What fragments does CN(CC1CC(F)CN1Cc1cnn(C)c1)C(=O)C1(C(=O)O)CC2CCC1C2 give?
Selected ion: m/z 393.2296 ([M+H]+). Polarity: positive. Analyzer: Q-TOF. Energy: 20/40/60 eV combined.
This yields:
95.061 100 C5H7N2+
267.187 4 C15H24FN2O+
349.241 43 C19H30FN4O+
393.231 64 C20H30FN4O3+
CCS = 190.6
